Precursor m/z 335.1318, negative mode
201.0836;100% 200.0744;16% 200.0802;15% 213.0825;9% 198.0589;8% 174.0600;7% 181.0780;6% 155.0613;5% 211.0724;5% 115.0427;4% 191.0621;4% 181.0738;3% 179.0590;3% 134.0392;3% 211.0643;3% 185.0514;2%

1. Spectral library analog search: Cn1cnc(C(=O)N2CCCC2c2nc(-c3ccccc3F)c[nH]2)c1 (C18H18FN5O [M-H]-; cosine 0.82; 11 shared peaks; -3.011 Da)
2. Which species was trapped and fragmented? [M-H]-
3. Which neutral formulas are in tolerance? C21H21ClN2 (-0.7 ppm), C19H17FN4O (+1.3 ppm), C11H16N10O3 (-4.8 ppm), C19H20N4S (-5.3 ppm), C14H24O9 (-8.8 ppm); 58 CHNOPSFCl formulas within 10 ppm
4. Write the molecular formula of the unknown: C19H17FN4O
5. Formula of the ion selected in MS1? C19H16FN4O-
6. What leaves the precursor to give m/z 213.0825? C6H6N2O
7. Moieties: amide, benzene ring, pyridine, pyrrolidine, imidazole, aryl fluoride
8. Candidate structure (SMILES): O=C(c1ccncc1)N1CCCC1c1nc(-c2ccccc2F)c[nH]1
9. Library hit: 4-{2-[4-(2-fluorophenyl)-1H-imidazol-2-yl]pyrrolidine-1-carbonyl}pyridine
10. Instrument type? Bruker timsTOF Pro 2
11. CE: 60 eV
12. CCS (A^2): 179.9
